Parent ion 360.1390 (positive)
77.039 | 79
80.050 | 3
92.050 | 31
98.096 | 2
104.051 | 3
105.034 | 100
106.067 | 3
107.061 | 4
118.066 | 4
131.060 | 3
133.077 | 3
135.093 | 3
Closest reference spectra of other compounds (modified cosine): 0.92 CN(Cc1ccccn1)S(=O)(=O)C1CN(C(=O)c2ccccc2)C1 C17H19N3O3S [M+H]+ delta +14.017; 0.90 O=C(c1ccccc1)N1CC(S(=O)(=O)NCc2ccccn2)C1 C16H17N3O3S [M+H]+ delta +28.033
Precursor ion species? [M+H]+
What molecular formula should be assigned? C18H21N3O3S
Any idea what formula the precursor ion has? C18H22N3O3S+
Which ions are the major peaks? 105.034 C7H5O+; 92.050 C6H6N+; 77.039 C6H5+
Can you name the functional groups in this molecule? amide; sulfonamide; benzene ring; pyridine
Give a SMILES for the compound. CCN(Cc1ccccn1)S(=O)(=O)C1CN(C(=O)c2ccccc2)C1
Compound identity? 1-benzoyl-N-ethyl-N-[(pyridin-2-yl)methyl]azetidine-3-sulfonamide
Instrument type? Bruker timsTOF Pro 2
Which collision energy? 60 eV
Collision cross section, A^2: 177.1
